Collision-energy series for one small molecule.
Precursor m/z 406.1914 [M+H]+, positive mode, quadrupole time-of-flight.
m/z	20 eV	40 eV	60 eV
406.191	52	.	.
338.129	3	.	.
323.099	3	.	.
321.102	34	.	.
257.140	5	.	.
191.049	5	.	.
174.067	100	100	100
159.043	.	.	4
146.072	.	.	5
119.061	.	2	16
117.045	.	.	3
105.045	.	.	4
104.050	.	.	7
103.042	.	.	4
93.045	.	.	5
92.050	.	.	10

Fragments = 321.102 C14H17N4O3S+; 174.067 C9H8N3O+
Formula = C19H27N5O3S
Smiles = n1(C)ncc(C(=O)N2CCCC(S(=O)(=O)NC3CCCC3)C2)c1-n1cccc1
Name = N-cyclopentyl-1-[1-methyl-5-(1H-pyrrol-1-yl)-1H-pyrazole-4-carbonyl]piperidine-3-sulfonamide
